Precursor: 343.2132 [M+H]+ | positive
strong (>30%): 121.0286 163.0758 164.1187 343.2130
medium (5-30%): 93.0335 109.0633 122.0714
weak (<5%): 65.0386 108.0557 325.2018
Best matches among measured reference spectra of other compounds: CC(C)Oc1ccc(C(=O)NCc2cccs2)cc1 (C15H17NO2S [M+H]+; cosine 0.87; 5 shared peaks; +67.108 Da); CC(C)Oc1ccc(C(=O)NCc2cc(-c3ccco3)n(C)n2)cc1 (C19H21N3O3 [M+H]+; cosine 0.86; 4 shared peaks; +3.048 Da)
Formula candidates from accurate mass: C19H26N4O2 (+1.0 ppm), C19H34OS2 (+2.4 ppm), C17H31N2O3P (-3.8 ppm); 33 CHNOPSFCl formulas within 10 ppm
Candidate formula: C19H26N4O2
Formula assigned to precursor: C19H27N4O2+
What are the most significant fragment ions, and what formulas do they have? 164.1187 C9H14N3+; 163.0758 C10H11O2+; 122.0714 C6H8N3+; 121.0286 C7H5O2+; 93.0335 C6H5O+
Which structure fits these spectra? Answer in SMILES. CCCOc1ccc(C(=O)NCCc2nnc3n2CCCCC3)cc1
Which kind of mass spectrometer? Bruker timsTOF Pro 2
CE: 20/40/60 eV combined
Collision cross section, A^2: 194.7
